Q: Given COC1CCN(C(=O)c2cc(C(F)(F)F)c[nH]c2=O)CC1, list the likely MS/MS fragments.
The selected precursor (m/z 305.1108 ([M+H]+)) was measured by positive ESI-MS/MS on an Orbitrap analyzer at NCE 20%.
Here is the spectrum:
# <5%
204.0272,207.0380
# 5-30%
67.0543,84.0808,208.0221
# >30%
219.0380,273.0851,305.1114
